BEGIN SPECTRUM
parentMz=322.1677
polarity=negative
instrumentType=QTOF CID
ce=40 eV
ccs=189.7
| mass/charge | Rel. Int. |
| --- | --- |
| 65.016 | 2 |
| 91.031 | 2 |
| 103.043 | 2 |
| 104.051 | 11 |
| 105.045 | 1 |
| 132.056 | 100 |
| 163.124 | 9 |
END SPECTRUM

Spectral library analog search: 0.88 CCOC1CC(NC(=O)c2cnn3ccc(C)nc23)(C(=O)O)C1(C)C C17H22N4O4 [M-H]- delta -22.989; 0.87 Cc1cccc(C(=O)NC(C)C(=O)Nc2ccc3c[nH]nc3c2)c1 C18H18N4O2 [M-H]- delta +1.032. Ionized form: [M-H]-. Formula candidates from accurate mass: C18H21N5O (+1.1 ppm), C14H26FNO6 (+1.7 ppm), C17H26ClN3O (-4.5 ppm), C14H29NO5S (-5.2 ppm); 22 CHNOPSFCl formulas within 10 ppm. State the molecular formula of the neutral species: C18H21N5O. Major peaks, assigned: 163.124 C10H15N2-, 132.056 C7H6N3-, 104.051 C7H6N-. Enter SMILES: Cc1nc2ccnn2cc1C(=O)Nc1ccc(CCC(C)C)cn1.
